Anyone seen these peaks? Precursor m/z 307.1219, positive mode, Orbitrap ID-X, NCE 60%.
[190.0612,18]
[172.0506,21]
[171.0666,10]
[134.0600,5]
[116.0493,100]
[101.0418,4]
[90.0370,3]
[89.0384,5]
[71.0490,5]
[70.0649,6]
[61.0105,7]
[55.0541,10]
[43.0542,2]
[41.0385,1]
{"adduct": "[M+H]+", "candidate_formulas": "C14H18N4O2S (-1.4 ppm), C11H16F2N4O4 (+2.2 ppm), C16H19ClN2O2 (+3.7 ppm); 21 CHNOPSFCl formulas within 5 ppm", "formula": "C14H18N4O2S", "precursor_ion": "C14H19N4O2S+", "fragments": "172.0506 C9H6N3O+; 171.0666 C9H7N4+; 55.0541 C4H7+", "smiles": "O=C(NC(CO)CCSC)c1cc(-c2ccccn2)n[nH]1"}
